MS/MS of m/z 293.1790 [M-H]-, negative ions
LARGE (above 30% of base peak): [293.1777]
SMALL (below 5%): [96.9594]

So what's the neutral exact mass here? 294.1865
Deduce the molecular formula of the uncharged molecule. C14H30O4S
Any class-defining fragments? 96.9594 = hydrogen sulfate
Class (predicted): Organic acids and derivatives > Organic sulfuric acids and derivatives > Sulfuric acid esters
What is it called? myristyl sulfate
Candidate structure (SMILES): C(CC)CCCCCCCCCCCOS(=O)(=O)O
Which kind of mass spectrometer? Orbitrap ID-X
Which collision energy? 20% (normalized)
